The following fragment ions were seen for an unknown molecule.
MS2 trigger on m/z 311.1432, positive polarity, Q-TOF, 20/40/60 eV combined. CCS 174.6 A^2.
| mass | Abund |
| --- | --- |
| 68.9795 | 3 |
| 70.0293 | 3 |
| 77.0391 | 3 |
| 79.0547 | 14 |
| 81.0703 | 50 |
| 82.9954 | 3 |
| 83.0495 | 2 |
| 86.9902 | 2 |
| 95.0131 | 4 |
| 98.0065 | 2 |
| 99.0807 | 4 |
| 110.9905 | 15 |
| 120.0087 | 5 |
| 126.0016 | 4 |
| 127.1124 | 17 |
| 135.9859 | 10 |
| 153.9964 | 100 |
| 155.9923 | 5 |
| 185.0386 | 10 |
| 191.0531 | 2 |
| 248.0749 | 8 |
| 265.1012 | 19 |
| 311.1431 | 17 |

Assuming [M+H]+, subtracting the adduct gives 311.1432 - 1.0073 = 310.1359 Da for the neutral.
Only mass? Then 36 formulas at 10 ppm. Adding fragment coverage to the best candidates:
C15H22N2O3S +2.6 ppm, 98%
C10H23ClN6OS +5.4 ppm, 87%
C9H23N6O2PS +5.9 ppm, 60%
C12H20F2N2O5 +6.1 ppm, 77%
Note: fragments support C15H22N2O3S best. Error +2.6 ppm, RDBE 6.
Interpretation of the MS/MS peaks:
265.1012 C13H17N2O2S+, loss of ethanol (C2H6O)
248.0749 C13H14NO2S+, loss of C2H9NO
153.9964 C6H4NO2S+, loss of C9H19NO
135.9859 C6H2NOS+, loss of C9H21NO2
127.1124 C8H15O+, loss of C7H8N2O2S
126.0016 C5H4NOS+, loss of C10H19NO2
110.9905 C5H3OS+, loss of C10H20N2O2
81.0703 C6H9+, loss of C9H14N2O3S
79.0547 C6H7+, loss of C9H16N2O3S
Pieces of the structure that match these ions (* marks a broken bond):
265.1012 *C1CC(N(C)C(=O)c2cc(C(N)=O)cs2)C1(C)C
248.0749 *C(=O)c1csc(C(=O)N(C)C2CC(*)C2(C)C)c1
153.9964 *C(=O)c1cc(C(N)=O)cs1
135.9859 *c1csc(C(=O)N(*)C)c1
It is N2-(3-ethoxy-2,2-dimethylcyclobutyl)-N2-methylthiophene-2,4-dicarboxamide, C15H22N2O3S; SMILES string CCOC1CC(N(C)C(=O)c2cc(C(N)=O)cs2)C1(C)C.
